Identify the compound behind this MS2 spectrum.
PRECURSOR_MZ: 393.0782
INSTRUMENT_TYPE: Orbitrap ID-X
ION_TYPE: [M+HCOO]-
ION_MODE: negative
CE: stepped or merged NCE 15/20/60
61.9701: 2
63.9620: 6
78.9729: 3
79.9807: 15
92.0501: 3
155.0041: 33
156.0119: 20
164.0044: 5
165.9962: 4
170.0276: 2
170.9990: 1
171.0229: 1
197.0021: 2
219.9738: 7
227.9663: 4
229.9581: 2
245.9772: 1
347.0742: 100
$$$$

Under [M+HCOO]-, neutral M equals 393.0782 - 44.9982 = 348.0800 Da.
Accurate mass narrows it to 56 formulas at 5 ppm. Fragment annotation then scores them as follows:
C14H13FN6O2S -1.4 ppm, 50%
C9H13F5N6OS +2.4 ppm, 51%
C15H17N4O2PS -2.8 ppm, 53%
C16H17ClN4OS -3.3 ppm, 50%
C13H20N2O5S2 -3.9 ppm, 53%
Candidate C13H20N2O5S2 preferred (-3.9 ppm, RDBE 5); candidates such as C15H17N4O2PS achieve the same coverage only with more heteroatom kinds.
What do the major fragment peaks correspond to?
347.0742 C13H19N2O5S2-, loss of formic acid from the adduct (CH2O2)
227.9663 C7H4N2O3S2-, loss of C7H17O4
219.9738 C6H6NO4S2-, loss of C8H15NO3
165.9962 C7H4NO2S-, loss of C7H17NO5S
156.0119 C6H6NO2S-, loss of C8H15NO5S
155.0041 C6H5NO2S-, loss of C8H16NO5S
79.9807 H2NO2S-, loss of C14H19NO5S
78.9729 HNO2S-, loss of C14H20NO5S
63.9620 O2S-, loss of C14H21N2O5S
Cleavage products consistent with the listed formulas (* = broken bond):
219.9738 *S(=O)(=O)c1cccc(S(N)(=O)=O)c1
156.0119 *c1cccc(S(N)(=O)=O)c1
155.0041 *c1cccc(S(N)(=O)=O)c1
79.9807 *S(N)(=O)=O
The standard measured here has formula C13H20N2O5S2 and structure COC1CC(NS(=O)(=O)c2cccc(S(N)(=O)=O)c2)C1(C)C.
